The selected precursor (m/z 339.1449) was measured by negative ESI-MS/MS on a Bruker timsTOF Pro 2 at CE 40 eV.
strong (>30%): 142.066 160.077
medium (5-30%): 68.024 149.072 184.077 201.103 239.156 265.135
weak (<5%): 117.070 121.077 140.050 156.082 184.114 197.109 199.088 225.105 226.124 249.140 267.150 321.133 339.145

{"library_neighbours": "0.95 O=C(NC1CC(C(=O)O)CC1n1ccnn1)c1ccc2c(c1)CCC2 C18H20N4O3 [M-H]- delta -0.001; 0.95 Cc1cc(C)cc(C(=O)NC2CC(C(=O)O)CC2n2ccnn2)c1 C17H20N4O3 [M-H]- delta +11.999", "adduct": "[M-H]-", "neutral_mass": "340.1535", "candidate_formulas": "C15H24ClF3N2O (-2.2 ppm), C18H20N4O3 (-4.0 ppm), C9H22FN8O3P (-4.3 ppm), C13H26ClFN4OS (+6.4 ppm), C16H25N2O4P (-8.9 ppm); 50 CHNOPSFCl formulas within 10 ppm", "formula": "C18H20N4O3", "precursor_ion": "C18H19N4O3-", "smiles": "O=C(NC1CC(C(=O)O)CC1n1ccnn1)c1ccc(C2CC2)cc1"}
